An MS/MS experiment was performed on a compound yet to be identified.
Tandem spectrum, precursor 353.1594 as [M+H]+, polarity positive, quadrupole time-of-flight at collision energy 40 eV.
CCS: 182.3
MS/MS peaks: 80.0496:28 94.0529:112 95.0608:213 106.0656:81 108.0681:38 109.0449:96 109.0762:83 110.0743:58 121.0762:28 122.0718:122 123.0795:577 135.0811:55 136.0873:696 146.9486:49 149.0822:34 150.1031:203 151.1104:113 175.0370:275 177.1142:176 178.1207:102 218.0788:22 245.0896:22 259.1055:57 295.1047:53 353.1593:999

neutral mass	352.1511
precursor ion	C17H20F3N4O+
fragments	178.1207 C11H16NO+; 175.0370 C8H6F3O+; 150.1031 C8H12N3+; 136.0873 C7H10N3+; 122.0718 C6H8N3+; 106.0656 C7H8N+; 95.0608 C5H7N2+; 94.0529 C5H6N2+
formula	C17H19F3N4O
rdbe	9
groups	tertiary amine, aniline nitrogen, benzene ring, piperazine, pyrimidine, trifluoromethyl
smiles	Cc1nccc(N2CCN(Cc3ccccc3OC(F)(F)F)CC2)n1
name	2-methyl-4-(4-{[2-(trifluoromethoxy)phenyl]methyl}piperazin-1-yl)pyrimidine
